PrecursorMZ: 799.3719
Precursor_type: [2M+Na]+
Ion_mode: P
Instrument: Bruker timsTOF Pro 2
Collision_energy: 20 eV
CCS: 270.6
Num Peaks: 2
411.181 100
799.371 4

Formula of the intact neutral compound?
C20H25FN4O3
